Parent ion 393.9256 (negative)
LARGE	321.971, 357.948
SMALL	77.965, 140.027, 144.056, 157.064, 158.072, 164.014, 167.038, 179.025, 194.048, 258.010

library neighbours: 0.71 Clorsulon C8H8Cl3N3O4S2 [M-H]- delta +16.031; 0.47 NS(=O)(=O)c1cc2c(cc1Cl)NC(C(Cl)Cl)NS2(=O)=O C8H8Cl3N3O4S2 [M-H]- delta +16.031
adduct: [M+Cl]-
candidate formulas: C9H4ClFN7O2PS (+1.3 ppm), C9H11Cl2N3O4S2 (-1.7 ppm), C11H4F2N3O5PS (-4.3 ppm); 47 CHNOPSFCl formulas within 5 ppm
formula: C9H11Cl2N3O4S2
fragments: 357.948 C9H10Cl2N3O4S2-, 321.971 C9H9ClN3O4S2-
neutral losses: ClH (hydrogen chloride) to 357.948
smiles: CN1C(CCl)Nc2cc(Cl)c(S(N)(=O)=O)cc2S1(=O)=O
name: methyclothiazide
instrument: Orbitrap ID-X
collision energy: stepped or merged NCE 15/20/60
